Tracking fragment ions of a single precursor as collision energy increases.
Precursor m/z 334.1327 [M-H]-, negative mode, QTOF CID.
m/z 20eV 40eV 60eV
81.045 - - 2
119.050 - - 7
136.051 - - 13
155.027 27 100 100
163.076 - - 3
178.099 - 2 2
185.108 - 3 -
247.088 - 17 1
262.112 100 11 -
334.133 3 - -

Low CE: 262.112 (C14H17ClN3-) most intense. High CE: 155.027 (C8H8ClO-) most intense.
{"formula": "C17H22ClN3O2", "name": "2-(4-chloro-3,5-dimethylphenoxy)-N-(1,3,5-trimethyl-1H-pyrazol-4-yl)propanamide", "smiles": "Cc1cc(OC(C)C(=O)Nc2c(C)nn(C)c2C)cc(C)c1Cl"}
